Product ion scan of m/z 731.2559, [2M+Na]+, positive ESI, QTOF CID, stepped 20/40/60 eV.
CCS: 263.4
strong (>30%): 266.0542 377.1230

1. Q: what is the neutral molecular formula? C18H18N4O4
2. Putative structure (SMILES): O=C(Nc1cccc(C(=O)N2CCCCC2C(=O)O)c1)c1cnccn1
